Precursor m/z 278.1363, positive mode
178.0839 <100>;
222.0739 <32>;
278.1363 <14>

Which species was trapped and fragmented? [M+Na]+. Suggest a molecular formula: C13H21NO4. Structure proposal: COC(=O)C1CC2(CC2)CN1C(=O)OC(C)(C)C. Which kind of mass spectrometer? Orbitrap ID-X. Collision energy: 20% (normalized).
